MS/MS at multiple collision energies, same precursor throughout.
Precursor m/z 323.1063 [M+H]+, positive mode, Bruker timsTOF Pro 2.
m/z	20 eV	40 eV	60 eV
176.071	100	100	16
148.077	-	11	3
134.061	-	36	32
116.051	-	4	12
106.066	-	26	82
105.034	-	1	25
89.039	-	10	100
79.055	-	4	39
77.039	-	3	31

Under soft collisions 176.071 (C10H10NO2+) leads; under hard collisions 89.039 (C7H5+) leads.
Fragments: 176.071 C10H10NO2+, 148.077 C9H10NO+, 134.061 C8H8NO+, 116.051 C8H6N+, 106.066 C7H8N+, 105.034 C7H5O+, 89.039 C7H5+, 79.055 C6H7+
Formula: C15H18N2O4S
Smiles: CC(=O)NCc1ccc(C(=O)NC2(C(=O)O)CCSC2)cc1
